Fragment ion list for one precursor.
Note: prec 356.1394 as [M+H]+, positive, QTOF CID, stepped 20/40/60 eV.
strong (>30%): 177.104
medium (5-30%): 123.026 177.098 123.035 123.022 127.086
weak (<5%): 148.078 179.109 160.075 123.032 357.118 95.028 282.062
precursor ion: C19H19FN3O3+
fragments: 160.075 C10H10NO+; 123.026 C7H4FO+
formula: C19H18FN3O3
rdbe: 12
smiles: c1ccc(C(=O)NCC(=O)Nc2ccc(N3CCCC3=O)cc2)cc1F
name: 2-[(3-fluorophenyl)formamido]-N-[4-(2-oxopyrrolidin-1-yl)phenyl]acetamide
